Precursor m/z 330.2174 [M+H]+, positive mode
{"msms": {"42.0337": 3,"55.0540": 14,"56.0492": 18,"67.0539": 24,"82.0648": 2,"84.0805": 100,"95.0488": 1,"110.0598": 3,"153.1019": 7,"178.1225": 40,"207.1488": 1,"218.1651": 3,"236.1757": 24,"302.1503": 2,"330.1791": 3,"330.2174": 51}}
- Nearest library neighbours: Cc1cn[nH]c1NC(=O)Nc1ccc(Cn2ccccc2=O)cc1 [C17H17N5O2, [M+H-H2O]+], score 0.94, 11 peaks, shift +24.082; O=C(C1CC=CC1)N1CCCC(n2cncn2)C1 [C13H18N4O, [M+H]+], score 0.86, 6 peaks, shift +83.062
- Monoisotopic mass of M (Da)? 329.2103
- Candidate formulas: C19H27N3O2 (-0.6 ppm), C16H31ClF3N (+1.2 ppm), C14H27F4N3O (+3.3 ppm), C14H30F3N3S (-3.4 ppm); 11 CHNOPSFCl formulas within 5 ppm
- Molecular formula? C19H27N3O2
- Fragment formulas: 178.1225 C11H16NO+; 84.0805 C5H10N+; 67.0539 C5H7+
- RDB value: 8
- Best-matching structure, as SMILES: CC(C)(C)c1ccc(OCC2CCN(C(=O)C3CC=CC3)C2)nn1
- Instrument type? Orbitrap ID-X
- CE: merged NCE 20/30/60
